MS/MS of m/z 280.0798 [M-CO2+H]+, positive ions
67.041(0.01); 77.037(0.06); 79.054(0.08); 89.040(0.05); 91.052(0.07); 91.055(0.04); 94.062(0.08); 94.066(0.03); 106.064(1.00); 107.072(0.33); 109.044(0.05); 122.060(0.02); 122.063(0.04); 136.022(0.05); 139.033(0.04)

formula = C15H14FNO4S
smiles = Cc1cc(C(=O)O)ccc1NS(=O)(=O)c1cccc(F)c1C
instrument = Bruker timsTOF Pro 2
collision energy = 60 eV
ccs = 159.6
